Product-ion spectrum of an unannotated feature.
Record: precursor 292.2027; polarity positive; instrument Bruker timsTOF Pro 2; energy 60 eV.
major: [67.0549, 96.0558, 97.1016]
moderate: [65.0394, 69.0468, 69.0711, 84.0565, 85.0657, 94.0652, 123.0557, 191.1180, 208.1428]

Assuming [M+H]+, what neutral mass results? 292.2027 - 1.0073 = 291.1954 Da.
Mass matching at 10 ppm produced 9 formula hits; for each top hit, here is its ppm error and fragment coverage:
C9H25N9S +0.2 ppm, 74%
C16H25N3O2 +2.6 ppm, 96%
C14H30NO3P -3.1 ppm, 78%
C9H22FN9O +7.9 ppm, 89%
C11H23F2N7 -9.9 ppm, 74%
Formula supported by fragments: C16H25N3O2, +2.6 ppm, RDBE 6.
Product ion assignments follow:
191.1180 C11H15N2O+, loss of C5H11NO
123.0557 C6H7N2O+, loss of C10H19NO
97.1016 C7H13+, loss of C9H13N3O2
96.0558 C4H6N3+, loss of C12H20O2
85.0657 C5H9O+, loss of C11H17N3O
84.0565 C3H6N3+, loss of C13H20O2
69.0711 C5H9+, loss of C11H17N3O2
69.0468 C3H5N2+, loss of C13H21NO2
67.0549 C5H7+, loss of C11H19N3O2
Structural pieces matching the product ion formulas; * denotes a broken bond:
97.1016 *C1CCCC(C)C1
96.0558 *Cn1cc(N*)cn1
85.0657 *CC1CCCO1
84.0565 *Nc1cnn(*)c1
Everything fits c1(NC(=O)C2CCCC(C)C2)cnn(CC2CCCO2)c1, a C16H25N3O2 molecule.
